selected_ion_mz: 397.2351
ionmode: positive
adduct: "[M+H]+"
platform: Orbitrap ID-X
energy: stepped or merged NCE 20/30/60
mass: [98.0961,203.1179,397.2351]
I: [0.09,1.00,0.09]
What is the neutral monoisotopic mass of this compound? 396.2274
Identify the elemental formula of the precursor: C21H29N6O2+
Which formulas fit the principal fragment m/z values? 203.1179 C12H15N2O+; 98.0961 C6H12N+
Fragment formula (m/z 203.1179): C12H15N2O+
Identify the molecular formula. C21H28N6O2
Please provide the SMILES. NC(=O)c1cc(C2CCCN(C(=O)c3ccc(N4CCCCCC4)nc3)C2)[nH]n1
Proper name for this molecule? 3-{1-[6-(azepan-1-yl)pyridine-3-carbonyl]piperidin-3-yl}-1H-pyrazole-5-carboxamide
